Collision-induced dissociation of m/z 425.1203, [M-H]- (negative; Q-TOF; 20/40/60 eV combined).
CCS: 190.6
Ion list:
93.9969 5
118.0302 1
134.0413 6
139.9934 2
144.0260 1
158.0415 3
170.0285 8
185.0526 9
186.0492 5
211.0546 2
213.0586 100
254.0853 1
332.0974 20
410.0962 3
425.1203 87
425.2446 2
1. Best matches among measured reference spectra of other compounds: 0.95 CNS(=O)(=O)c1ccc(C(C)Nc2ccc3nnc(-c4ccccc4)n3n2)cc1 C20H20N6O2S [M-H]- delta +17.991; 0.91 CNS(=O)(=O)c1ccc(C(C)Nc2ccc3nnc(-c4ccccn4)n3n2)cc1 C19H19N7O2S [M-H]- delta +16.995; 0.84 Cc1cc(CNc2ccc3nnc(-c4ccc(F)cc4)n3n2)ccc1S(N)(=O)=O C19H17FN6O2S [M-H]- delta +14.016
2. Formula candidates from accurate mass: C20H19FN6O2S (+0.4 ppm), C19H24Cl2F4N2 (+5.4 ppm), C10H22F4N8O2S2 (+7.6 ppm), C11H29Cl2N6O5P (-9.0 ppm); 243 CHNOPSFCl formulas within 10 ppm
3. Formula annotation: C20H19FN6O2S
4. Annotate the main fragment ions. 332.0974 C18H14N5S-; 213.0586 C11H6FN4-; 170.0285 C7H8NO2S-
5. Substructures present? sulfonamide, benzene ring, aryl fluoride
6. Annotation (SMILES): c1cc(NC(C)c2ccc(S(=O)(=O)NC)cc2)nn2c(-c3ccc(F)cc3)nnc12
